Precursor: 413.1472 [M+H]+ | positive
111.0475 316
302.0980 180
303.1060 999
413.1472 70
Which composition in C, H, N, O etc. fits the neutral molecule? C26H18F2N2O. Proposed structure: c1ccc2c(c1)C(Cc1ccnc(F)c1)(Cc1ccnc(F)c1)c1ccccc1C2=O. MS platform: Orbitrap ID-X. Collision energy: NCE 20.
